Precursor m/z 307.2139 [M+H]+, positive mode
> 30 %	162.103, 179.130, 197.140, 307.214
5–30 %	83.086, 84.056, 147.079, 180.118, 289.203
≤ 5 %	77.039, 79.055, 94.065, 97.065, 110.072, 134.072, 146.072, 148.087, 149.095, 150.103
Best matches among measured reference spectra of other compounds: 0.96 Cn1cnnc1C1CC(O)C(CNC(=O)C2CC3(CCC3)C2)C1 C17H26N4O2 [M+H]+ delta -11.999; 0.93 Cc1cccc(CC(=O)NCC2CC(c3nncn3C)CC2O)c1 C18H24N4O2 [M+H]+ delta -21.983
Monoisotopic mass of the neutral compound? 306.2056
What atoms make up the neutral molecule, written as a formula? C16H26N4O2
Fragmentation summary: 197.140 C9H17N4O+, 179.130 C9H15N4+, 162.103 C9H12N3+
Structure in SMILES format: n1(C)cnnc1C1CC(O)C(CNC(=O)C2CCCCC2)C1
Instrument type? Bruker timsTOF Pro 2
CE: stepped 20/40/60 eV
CCS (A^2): 176.0
